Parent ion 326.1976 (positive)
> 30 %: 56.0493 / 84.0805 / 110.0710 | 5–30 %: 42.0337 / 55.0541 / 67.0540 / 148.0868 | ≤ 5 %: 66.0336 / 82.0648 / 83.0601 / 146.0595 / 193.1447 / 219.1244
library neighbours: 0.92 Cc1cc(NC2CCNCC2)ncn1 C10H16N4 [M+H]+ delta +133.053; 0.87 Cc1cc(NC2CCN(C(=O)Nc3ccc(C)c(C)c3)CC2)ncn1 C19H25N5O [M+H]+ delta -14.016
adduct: [M+H]+
neutral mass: 325.1903
formula: C18H23N5O
diagnostic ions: 84.0805 = tetrahydropyridinium (piperidine type)
smiles: c1cccc(C)c1NC(=O)N1CCC(N(C)c2ccncn2)CC1
instrument: Orbitrap ID-X
collision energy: NCE 60
